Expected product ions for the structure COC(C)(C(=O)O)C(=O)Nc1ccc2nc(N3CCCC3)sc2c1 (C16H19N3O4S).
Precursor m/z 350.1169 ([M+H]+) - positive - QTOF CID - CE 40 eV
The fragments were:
pico 220.091 intens. 100 = C11H14N3S+, pico 306.128 intens. 6 = C15H20N3O2S+, pico 222.088 intens. 5, pico 290.096 intens. 2 = C14H16N3O2S+
CCS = 189.6
